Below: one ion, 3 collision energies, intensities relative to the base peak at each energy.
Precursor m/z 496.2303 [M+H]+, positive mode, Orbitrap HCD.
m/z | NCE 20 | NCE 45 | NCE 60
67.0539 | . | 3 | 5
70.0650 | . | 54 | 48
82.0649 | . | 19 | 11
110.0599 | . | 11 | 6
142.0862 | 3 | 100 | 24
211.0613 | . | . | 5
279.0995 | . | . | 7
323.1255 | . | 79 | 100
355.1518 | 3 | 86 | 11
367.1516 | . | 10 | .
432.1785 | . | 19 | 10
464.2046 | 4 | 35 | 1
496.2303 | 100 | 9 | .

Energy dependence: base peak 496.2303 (C24H30N7O5+) at low CE -> 323.1255 (C16H15N6O2+) at high CE.
1. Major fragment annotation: 464.2046 C23H26N7O4+; 432.1785 C22H22N7O3+; 367.1516 C18H19N6O3+; 355.1518 C17H19N6O3+; 323.1255 C16H15N6O2+; 142.0862 C7H12NO2+; 110.0599 C6H8NO+; 82.0649 C5H8N+
2. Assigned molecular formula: C24H29N7O5
3. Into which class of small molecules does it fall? Benzenoids > Benzene and substituted derivatives > Phenylcarbamic acid esters
4. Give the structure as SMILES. c1(N2CCOCC2)nc(-c2ccc(NC(=O)OC)cc2)nc2c1cnn2C1CCN(C(=O)OC)CC1
